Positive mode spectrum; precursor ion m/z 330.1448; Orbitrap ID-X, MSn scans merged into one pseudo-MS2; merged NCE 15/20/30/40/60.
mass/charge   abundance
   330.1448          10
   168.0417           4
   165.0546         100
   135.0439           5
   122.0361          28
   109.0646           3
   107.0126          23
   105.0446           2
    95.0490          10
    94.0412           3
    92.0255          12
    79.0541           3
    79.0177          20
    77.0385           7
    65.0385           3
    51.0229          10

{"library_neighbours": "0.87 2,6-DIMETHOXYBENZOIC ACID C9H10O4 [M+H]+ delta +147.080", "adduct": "[M+H]+", "formula": "C17H19N3O4", "fragments": "165.0546 C9H9O3+; 122.0361 C7H6O2+; 92.0255 C6H4O+; 79.0177 C5H3O+; 51.0229 C4H3+", "diagnostic_ions": "135.0439 = methylenedioxybenzyl or methoxybenzoyl, 77.0385 = phenyl", "smiles": "COc1ccc(C(=O)N2CCC(Oc3ncccn3)C2)c(OC)c1"}
